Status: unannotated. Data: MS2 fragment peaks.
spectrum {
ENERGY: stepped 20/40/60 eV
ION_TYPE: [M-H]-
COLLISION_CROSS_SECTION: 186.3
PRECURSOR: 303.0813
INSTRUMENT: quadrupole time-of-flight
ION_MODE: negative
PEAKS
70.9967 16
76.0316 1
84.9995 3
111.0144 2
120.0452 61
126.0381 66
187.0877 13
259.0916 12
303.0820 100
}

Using [M-H]-, the arithmetic 303.0813 + 1.0073 gives 304.0886 Da for M.
60 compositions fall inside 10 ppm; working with C15H16N2O3S (+1.4 ppm; RDBE 9).
Product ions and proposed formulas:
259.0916 C14H15N2OS-, loss of carbon dioxide (CO2)
126.0381 C6H8NS-, loss of C9H7NO3
120.0452 C7H6NO-, loss of C8H9NO2S
What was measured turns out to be Cc1csc(C(C)CNC(=O)c2ccc(C(=O)O)cc2)n1, i.e. C15H16N2O3S.
